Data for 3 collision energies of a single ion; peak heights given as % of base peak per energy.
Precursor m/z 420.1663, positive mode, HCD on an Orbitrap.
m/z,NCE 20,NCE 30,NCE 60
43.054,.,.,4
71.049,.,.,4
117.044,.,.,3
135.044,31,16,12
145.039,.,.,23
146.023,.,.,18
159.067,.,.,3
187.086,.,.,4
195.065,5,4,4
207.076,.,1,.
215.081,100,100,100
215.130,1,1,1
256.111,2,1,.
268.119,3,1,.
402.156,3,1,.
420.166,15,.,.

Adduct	[M+H]+
Fragments	215.081 C12H11N2O2+, 146.023 C8H4NO2+, 145.039 C8H5N2O+
Formula	C22H21N5O4
Name	N-{[5-(4-METHOXYPHENYL)-1,2,4-OXADIAZOL-3-YL]METHYL}-4-[5-(PROPAN-2-YL)-1,2,4-OXADIAZOL-3-YL]BENZAMIDE
Smiles	COc1ccc(-c2nc(CNC(=O)c3ccc(-c4noc(C(C)C)n4)cc3)no2)cc1
